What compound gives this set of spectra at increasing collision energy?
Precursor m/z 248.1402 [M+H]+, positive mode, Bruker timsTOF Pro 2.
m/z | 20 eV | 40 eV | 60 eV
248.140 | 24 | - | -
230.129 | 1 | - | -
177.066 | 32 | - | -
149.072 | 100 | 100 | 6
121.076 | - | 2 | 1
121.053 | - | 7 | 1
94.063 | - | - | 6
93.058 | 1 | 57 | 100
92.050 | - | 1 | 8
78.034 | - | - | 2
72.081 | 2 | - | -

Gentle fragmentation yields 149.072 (C8H9N2O+) as the main ion, while stronger fragmentation makes 93.058 (C6H7N+) the main ion.
Assign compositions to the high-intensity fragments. 177.066 C9H9N2O2+; 149.072 C8H9N2O+; 93.058 C6H7N+. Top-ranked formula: C13H17N3O2. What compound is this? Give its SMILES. Cc1cc(C(=O)NCC(=O)N2CCCC2)ccn1.
